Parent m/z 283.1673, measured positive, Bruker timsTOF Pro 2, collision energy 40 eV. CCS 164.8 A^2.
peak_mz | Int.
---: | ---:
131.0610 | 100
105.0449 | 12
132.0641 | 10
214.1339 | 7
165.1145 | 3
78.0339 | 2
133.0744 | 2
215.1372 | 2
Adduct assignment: [M+H]+
What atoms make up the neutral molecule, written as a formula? C15H18N6
What's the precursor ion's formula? C15H19N6+
Q: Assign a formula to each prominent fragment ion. 214.1339 C13H16N3+, 131.0610 C8H7N2+, 105.0449 C6H5N2+
What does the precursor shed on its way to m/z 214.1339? C2H3N3
Structure, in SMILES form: c1ccn2cc(CN3CCCCC3c3nc[nH]n3)nc2c1
